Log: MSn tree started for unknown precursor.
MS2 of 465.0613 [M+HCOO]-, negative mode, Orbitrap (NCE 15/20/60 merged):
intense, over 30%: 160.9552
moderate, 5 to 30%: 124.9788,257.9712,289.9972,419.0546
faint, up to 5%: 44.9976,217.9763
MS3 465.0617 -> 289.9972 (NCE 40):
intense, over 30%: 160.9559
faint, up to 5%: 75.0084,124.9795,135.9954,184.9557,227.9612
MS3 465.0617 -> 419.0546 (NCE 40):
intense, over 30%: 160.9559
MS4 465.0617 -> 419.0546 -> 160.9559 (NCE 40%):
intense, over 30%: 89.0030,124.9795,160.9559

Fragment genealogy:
C21H19Cl2N2O6- -(CH2O2)-> C20H17Cl2N2O4- -(C14H14N2O3)-> C6H3Cl2O-
formula	C20H18Cl2N2O4
smiles	COC(=O)C(Cc1c[nH]c2ccccc12)NC(=O)COc1ccc(Cl)cc1Cl
